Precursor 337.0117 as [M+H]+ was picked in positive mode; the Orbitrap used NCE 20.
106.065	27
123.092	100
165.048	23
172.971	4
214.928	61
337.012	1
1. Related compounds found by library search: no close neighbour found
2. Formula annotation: C13H13BrN4S
3. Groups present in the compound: thiol; pyridine; aryl bromide
4. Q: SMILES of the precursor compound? SC(=NCCc1ccccn1)Nc1ccc(Br)cn1
